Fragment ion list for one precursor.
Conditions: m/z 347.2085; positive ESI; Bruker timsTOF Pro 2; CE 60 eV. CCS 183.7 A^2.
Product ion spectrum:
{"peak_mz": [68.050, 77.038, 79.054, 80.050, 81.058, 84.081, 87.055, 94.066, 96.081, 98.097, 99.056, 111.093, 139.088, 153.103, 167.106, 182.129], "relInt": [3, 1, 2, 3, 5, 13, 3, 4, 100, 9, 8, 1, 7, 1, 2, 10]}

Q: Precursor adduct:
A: [M+H]+
Q: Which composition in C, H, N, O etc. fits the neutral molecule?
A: C18H26N4O3
Q: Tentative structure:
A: COc1ccccc1NC(=O)CCN1CCCC(N2CCNC2=O)C1
